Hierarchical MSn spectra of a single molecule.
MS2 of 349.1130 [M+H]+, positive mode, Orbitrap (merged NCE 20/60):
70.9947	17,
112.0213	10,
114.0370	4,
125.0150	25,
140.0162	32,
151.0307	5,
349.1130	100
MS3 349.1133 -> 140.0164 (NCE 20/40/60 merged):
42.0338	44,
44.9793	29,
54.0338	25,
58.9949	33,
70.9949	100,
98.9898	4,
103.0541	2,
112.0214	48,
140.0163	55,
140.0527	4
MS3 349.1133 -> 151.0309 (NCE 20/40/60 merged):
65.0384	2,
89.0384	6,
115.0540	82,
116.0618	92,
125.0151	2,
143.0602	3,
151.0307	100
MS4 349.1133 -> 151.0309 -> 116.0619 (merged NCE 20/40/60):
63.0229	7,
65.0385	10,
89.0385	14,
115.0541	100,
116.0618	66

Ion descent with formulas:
C18H22ClN2OS+ -(C12H16ClN)-> C6H6NOS+
C18H22ClN2OS+ -(C9H14N2OS)-> C9H8Cl+ -(Cl)-> C9H8+
Which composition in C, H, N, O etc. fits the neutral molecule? C18H21ClN2OS. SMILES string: Cc1nc(C)c(C(=O)N2CCCCC(c3ccc(Cl)cc3)C2)s1.
